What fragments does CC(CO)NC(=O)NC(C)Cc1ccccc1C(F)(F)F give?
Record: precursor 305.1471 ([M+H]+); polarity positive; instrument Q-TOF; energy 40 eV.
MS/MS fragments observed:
strong (>30%): 76.0764 [C3H10NO+] 147.0614 159.0427 [C8H6F3+]
medium (5-30%): 116.0500 144.0817 164.0879 167.0675
weak (<5%): 109.0456 127.0547 146.0531 [C10H7F+]
